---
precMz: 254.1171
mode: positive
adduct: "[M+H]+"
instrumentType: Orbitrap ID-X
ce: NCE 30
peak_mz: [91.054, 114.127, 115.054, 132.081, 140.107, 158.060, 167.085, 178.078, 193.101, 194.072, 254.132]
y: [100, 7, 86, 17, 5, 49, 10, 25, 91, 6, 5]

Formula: C16H15NO2
Smiles: O=C1NC(C(c2ccccc2)c2ccccc2)CO1
